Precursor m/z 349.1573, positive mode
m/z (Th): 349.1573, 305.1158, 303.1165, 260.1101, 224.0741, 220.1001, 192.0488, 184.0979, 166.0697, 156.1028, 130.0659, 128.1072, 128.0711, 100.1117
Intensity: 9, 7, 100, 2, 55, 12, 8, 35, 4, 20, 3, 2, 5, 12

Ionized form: [M+H]+. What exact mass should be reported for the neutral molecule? 348.1508. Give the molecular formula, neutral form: C18H24N2O3S. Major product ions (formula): 303.1165 C16H19N2O2S+, 192.0488 C10H10NOS+, 184.0979 C9H14NO3+, 156.1028 C8H14NO2+, 100.1117 C6H14N+. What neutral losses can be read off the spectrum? C2H6O (ethanol) to 303.1165. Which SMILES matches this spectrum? CCOC(=O)N1CCC(C(=O)N2CCCSc3ccccc32)CC1. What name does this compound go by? ethyl 4-(2,3,4,5-tetrahydro-1,5-benzothiazepine-5-carbonyl)piperidine-1-carboxylate. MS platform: Bruker timsTOF Pro 2. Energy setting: 20 eV. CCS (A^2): 180.2.
